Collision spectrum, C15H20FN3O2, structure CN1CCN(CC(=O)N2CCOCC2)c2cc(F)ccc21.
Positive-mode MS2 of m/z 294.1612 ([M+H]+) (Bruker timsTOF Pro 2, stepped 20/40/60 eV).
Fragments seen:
strong (>30%): 151.067 [C8H8FN2+] 166.091 [C9H11FN2+] 179.099 [C10H12FN2+]
medium (5-30%): 110.041 [C6H5FN+] 136.053 138.072 [C8H9FN+] 149.052 [C8H6FN2+] 163.067 [C9H8FN2+] 164.075 [C9H9FN2+] 165.082 [C9H10FN2+] 178.090 [C10H11FN2+] 294.162 [C15H21FN3O2+]
weak (<5%): 83.029 109.045 [C7H6F+] 159.092 278.131 [C14H17FN3O2+] 293.154 [C15H20FN3O2+]
